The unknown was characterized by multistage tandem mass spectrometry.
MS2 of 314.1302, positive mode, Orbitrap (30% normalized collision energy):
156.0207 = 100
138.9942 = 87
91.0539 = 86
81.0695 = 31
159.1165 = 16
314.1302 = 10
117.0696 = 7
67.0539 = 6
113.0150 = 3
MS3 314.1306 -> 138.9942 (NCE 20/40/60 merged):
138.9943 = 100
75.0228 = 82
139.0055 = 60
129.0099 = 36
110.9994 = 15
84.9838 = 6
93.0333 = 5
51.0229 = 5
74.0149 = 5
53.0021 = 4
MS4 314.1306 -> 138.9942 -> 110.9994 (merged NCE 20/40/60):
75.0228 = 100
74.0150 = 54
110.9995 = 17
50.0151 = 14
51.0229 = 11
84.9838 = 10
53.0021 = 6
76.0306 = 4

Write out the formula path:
C19H21ClNO+ -(C12H17N)-> C7H4ClO+ -(CO)-> C6H4Cl+
Fragmented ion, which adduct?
[M+H]+
Give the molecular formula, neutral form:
C19H20ClNO
Proper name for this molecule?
4-chloro-N-[(1-phenylcyclopentyl)methyl]benzamide
Compound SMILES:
O=C(NCC1(c2ccccc2)CCCC1)c1ccc(Cl)cc1
